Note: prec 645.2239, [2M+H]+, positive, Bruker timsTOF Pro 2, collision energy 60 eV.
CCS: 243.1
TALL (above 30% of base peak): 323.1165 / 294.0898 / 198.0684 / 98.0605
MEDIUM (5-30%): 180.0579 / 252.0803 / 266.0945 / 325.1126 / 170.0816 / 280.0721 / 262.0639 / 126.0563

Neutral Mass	322.1084
Formula	C16H19ClN2O3
Precursor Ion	C32H39Cl2N4O6+
Fragments	323.1165 C16H20ClN2O3+; 294.0898 C15H17ClNO3+; 198.0684 C10H13ClNO+
Smiles	O=C1CCC(C(=O)N2CCOC(c3ccc(Cl)cc3)C2)CN1
